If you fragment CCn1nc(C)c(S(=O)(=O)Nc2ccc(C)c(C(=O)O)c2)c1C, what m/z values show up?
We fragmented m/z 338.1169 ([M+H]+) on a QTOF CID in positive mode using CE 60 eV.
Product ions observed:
(67.055,26),(68.050,28),(77.039,126),
(78.034,22),(80.050,40),(81.057,39),
(95.061,119),(96.069,94),(97.076,25),
(104.051,202),(105.058,163),(106.066,90),
(108.081,102),(109.045,24),(109.077,1000),
(116.050,23),(123.091,28),(124.100,355),
(136.056,229),(187.055,30)
CCS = 171.6
